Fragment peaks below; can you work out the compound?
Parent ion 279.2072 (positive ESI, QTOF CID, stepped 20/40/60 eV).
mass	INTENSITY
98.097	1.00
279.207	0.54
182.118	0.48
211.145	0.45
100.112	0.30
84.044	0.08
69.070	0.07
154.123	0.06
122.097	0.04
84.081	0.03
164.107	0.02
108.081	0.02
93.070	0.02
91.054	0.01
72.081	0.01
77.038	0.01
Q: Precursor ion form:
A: [M+H]+
Q: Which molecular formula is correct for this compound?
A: C16H26N2O2
Q: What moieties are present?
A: amide, lactam
Q: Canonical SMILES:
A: C1(C(=O)N(CC)CC(=C)C)CC(=O)N(C2CCCC2)C1
